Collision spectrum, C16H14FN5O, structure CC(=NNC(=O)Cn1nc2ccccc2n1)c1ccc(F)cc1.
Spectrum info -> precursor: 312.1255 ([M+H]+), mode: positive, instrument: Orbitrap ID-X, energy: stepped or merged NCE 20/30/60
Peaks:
57.045 3
109.045 40
110.040 6
113.039 3
120.055 12
121.045 4
122.040 6
123.035 6
136.056 27
137.063 3
151.066 8
160.050 3
165.082 23
193.077 100
312.125 43
